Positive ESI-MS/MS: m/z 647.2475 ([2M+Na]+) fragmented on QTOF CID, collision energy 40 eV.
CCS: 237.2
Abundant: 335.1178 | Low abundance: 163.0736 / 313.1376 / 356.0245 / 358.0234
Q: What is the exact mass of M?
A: 312.1285
Q: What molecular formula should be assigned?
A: C15H18F2N2O3
Q: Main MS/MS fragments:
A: 335.1178 C15H18F2N2NaO3+
Q: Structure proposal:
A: O=C(NCc1ccc2c(c1)OCCCO2)N1CCC(F)(F)C1
